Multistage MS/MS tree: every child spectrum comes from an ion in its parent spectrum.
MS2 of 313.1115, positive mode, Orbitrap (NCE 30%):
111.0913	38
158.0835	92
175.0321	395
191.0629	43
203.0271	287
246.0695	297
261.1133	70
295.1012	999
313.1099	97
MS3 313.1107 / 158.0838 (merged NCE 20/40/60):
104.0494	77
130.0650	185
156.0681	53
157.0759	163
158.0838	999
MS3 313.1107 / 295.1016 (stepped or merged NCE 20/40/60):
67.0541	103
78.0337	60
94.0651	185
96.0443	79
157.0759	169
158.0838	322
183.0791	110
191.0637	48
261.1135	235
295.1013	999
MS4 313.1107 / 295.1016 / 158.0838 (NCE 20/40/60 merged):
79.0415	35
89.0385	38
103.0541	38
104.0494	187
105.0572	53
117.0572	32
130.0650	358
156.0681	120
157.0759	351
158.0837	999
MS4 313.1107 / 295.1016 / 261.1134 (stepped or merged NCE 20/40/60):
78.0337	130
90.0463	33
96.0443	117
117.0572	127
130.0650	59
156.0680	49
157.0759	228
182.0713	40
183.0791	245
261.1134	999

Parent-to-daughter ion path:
C16H17N4OS+, minus H2O gives C16H15N4S+, minus H2S gives C16H13N4+
Q: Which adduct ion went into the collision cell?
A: [M+H]+
Q: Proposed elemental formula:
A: C16H16N4OS
Q: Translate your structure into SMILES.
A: O=C(Cc1csc(-c2ccccn2)n1)NCCn1cccc1
